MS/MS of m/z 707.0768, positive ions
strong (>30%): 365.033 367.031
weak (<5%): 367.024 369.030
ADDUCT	[2M+Na]+
FORMULA	C14H15ClN2O4S
INSTRUMENT	Bruker timsTOF Pro 2
COLLISION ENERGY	20 eV
CCS	259.5
